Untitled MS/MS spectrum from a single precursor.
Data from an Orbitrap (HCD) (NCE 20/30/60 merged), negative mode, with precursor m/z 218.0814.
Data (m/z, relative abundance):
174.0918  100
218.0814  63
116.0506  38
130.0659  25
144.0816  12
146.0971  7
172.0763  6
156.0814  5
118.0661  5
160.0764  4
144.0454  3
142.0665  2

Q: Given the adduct [M-H]-, what is the neutral mass? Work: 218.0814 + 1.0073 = 219.0887 Da.
5 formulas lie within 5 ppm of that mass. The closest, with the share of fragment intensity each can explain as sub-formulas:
C7H14ClN5O -0.1 ppm, 3%
C6H14N5O2P +0.8 ppm, 91%
C10H15F2NS -3.0 ppm, 5%
C12H13NO3 -4.0 ppm, 100%
The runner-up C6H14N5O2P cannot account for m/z 146.0971, which C12H13NO3 explains as C10H12N-.
Selected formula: C12H13NO3 (error -4.0 ppm, RDBE 7).
Fragment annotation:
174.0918 C11H12NO-, loss of carbon dioxide (CO2)
172.0763 C11H10NO-, loss of formic acid (or H2O + CO) (CH2O2)
156.0814 C11H10N-, loss of CH2O3
146.0971 C10H12N-, loss of C2O3
144.0816 C10H10N-, loss of C2H2O3
130.0659 C9H8N-, loss of C3H4O3
116.0506 C8H6N-, loss of C4H6O3
Here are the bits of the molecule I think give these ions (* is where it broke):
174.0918 *CN1C(=O)CCCc2ccccc21
172.0763 *CN1C(=O)CCCc2ccccc21
Confirmed: O=C(O)CN1C(=O)CCCc2ccccc21 (C12H13NO3).
